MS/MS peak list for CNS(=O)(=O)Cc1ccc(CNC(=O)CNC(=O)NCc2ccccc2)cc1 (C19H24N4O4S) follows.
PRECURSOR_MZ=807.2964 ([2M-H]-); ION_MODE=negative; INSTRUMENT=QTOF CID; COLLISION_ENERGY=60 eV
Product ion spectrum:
LARGE, 30-100%	175.087,189.066,270.092,296.071
MEDIUM, 5-30%	93.997,118.066,132.082
SMALL, 0-5%	118.069
Ion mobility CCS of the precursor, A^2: 265.9
